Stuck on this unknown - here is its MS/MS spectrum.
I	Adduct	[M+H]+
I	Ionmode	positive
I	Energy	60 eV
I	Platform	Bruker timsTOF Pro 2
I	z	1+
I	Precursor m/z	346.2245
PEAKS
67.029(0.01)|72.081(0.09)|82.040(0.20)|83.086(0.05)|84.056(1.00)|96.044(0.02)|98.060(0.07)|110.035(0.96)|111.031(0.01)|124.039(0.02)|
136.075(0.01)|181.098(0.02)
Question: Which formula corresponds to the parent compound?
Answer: C18H27N5O2
Question: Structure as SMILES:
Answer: O=C(NCC1CC(=O)N(C2CC2)C1)Nc1ccnn1C1CCCCC1
